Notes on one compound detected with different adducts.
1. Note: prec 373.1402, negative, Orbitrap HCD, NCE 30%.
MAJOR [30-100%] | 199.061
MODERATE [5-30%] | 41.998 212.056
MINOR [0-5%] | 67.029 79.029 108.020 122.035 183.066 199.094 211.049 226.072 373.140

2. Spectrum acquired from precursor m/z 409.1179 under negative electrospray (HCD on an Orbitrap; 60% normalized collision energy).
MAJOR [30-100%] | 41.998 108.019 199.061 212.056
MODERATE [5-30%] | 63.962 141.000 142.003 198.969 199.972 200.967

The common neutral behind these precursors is 374.1475 from 373.1402 as [M-H]-, 374.1485 from 409.1179 as [M+Cl]-.
So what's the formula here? C20H18N6O2
What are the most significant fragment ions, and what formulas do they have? from the [M+Cl]- precursor, 41.998 CNO-
Structure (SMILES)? Cc1ccc(C)c(NC(=O)Cn2cnc(-c3noc(-c4ccncc4)n3)c2)c1
